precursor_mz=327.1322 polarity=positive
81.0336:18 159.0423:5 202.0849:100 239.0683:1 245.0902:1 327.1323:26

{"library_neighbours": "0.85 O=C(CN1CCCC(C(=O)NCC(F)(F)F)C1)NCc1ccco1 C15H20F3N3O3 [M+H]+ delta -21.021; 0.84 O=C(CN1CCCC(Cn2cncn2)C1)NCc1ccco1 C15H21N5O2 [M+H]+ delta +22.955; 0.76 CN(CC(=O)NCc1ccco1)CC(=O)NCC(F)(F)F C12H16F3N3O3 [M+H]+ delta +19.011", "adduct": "[M+H]+", "neutral_mass": "326.1242", "candidate_formulas": "C11H23FN4O2S2 (+0.9 ppm), C16H17F3N2O2 (+2.2 ppm), C10H19F5N2O4 (-4.8 ppm), C22H15FN2 (+9.2 ppm); 54 CHNOPSFCl formulas within 10 ppm", "formula": "C16H17F3N2O2", "fragments": "202.0849 C10H11F3N+, 159.0423 C8H6F3+, 81.0336 C5H5O+", "smiles": "CN(CC(=O)NCc1ccco1)Cc1ccc(C(F)(F)F)cc1", "instrument": "Bruker timsTOF Pro 2", "collision_energy": "20 eV", "ccs": "175.7"}
